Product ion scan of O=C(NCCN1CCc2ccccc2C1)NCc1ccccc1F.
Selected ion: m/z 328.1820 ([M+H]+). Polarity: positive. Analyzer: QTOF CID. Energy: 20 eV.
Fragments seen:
109.0449 22 <C7H6F+> / 160.1125 167 <C11H14N+> / 177.1391 995 <C11H17N2+> / 195.0933 726 <C10H12FN2O+> / 203.1183 574 <C12H15N2O+>
328.1825 999 <C19H23FN3O+>
Collision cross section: 178.9
